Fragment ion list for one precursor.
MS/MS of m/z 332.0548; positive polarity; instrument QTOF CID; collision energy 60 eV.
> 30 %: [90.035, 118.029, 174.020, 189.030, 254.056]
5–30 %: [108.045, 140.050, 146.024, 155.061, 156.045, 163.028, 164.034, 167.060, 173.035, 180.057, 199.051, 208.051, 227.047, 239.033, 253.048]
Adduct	[M+H]+
Formula	C14H10ClN5O3
Smiles	c1(C=C(Cl)c2nc3cc(C(=O)O)ccc3c(=O)[nH]2)cnnn1C
